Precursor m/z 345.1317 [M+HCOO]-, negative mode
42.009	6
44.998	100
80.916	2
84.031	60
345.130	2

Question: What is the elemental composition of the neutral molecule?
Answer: C14H16N6O2
Question: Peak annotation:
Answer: 84.031 CH2N5-
Question: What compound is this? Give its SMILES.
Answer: c1(C(C)O)ccc(-c2ccc(CNn3nnnc3N)o2)cc1
Question: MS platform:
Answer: Orbitrap ID-X
Question: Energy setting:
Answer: stepped or merged NCE 15/20/60
